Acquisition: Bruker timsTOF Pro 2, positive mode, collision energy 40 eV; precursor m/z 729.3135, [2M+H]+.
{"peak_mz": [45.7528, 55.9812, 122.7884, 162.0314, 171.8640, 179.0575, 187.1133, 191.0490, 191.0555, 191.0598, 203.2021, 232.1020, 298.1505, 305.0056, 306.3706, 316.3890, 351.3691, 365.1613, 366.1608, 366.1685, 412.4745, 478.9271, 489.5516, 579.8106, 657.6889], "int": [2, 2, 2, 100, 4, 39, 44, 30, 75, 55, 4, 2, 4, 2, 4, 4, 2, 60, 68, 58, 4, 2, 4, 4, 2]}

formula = C20H20N4O3
fragments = 365.1613 C20H21N4O3+, 187.1133 C13H15O+, 179.0575 C7H7N4O2+, 162.0314 C7H4N3O2+
smiles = C1(c2ccccc2)N(C(=O)c2cnc3[nH]c(=O)[nH]c3c2)CC12CCOCC2
